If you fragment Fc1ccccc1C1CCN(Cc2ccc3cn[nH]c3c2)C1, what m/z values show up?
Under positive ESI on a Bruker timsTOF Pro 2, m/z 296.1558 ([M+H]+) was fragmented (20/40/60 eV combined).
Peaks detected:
Minor (≤ 5 %): 164.088; 103.055
Intermediate (5–30 %): 166.104; 77.040
Dominant (> 30 %): 296.157; 131.062
CCS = 173.8
